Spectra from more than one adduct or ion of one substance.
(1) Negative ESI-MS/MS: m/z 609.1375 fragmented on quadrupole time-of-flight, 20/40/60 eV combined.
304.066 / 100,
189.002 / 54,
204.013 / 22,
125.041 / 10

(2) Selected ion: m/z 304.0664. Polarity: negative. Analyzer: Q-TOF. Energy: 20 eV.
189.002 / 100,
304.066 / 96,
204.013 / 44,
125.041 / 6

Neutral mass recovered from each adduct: 305.0724 from 609.1375 as [2M-H]-; 305.0737 from 304.0664 as [M-H]-.
FORMULA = C12H16FNO5S
FRAGMENTS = from the [M-H]- precursor, 204.013 C7H7FNO3S-, 189.002 C7H6FO3S-, 125.041 C7H6FO-
SMILES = COc1cc(S(=O)(=O)NC(C(=O)O)C(C)C)ccc1F
